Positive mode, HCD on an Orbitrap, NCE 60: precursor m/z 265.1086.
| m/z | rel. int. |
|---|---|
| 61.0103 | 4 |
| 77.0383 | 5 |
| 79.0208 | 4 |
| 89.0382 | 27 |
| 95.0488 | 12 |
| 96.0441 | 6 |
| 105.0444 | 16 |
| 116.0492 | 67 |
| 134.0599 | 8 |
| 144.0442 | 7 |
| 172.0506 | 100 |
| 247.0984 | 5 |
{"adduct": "[M+H]+", "formula": "C15H12N4O", "smiles": "n1ccccc1-c1[nH]ncc1C(=O)Nc1ccccc1"}
